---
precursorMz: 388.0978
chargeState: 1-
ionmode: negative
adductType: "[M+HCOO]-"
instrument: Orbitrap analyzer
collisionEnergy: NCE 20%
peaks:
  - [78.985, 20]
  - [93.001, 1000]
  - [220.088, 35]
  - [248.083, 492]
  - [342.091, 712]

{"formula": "C17H17N3O3S", "smiles": "CS(=O)(=O)CC(=O)NCc1ccc(-n2cnc3ccccc32)cc1"}
